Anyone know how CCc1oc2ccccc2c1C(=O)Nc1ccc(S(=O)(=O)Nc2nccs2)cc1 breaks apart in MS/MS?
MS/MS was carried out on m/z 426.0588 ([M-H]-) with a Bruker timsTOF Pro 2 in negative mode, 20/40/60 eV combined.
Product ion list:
#m/e	height
97.994	4
145.066	18
263.097	3
264.104	62
271.055	5
280.099	3
328.067	38
426.060	100
CCS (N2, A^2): 200.9
